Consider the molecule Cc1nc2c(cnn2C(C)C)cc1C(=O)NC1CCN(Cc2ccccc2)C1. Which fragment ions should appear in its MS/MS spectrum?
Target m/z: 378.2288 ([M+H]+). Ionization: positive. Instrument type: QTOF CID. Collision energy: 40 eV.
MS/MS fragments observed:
91.0552 <9%>
132.0568 <5%>
160.0515 <43%>
202.0984 <100%>
Ion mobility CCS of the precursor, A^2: 201.8
